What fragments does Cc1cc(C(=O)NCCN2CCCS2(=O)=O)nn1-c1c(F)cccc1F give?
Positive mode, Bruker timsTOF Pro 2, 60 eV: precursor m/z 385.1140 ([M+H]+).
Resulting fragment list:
m/z 120.025; 14% / 140.031; 33% / 152.031; 55% / 154.047; 10% / 173.052; 9% / 178.034; 28% / 220.068; 34% [C11H8F2N3+] / 221.053; 100% [C11H7F2N2O+].
